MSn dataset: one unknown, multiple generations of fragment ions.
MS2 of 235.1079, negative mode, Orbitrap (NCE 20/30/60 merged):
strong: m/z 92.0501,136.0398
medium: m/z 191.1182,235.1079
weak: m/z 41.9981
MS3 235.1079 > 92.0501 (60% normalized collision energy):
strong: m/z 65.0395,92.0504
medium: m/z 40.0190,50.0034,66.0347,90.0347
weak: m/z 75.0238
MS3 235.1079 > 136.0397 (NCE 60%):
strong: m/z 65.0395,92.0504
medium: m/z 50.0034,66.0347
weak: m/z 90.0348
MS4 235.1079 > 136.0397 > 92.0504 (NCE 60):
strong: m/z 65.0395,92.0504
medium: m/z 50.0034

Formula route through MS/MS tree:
C12H15N2O3- -(C6H9NO3)-> C6H6N-
C12H15N2O3- -(C5H9NO)-> C7H6NO2- -(CO2)-> C6H6N-
Adduct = [M-H]-
Formula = C12H16N2O3
Name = 3-[(tert-butylcarbamoyl)amino]benzoic acid
Smiles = CC(C)(C)NC(=O)Nc1cccc(C(=O)O)c1
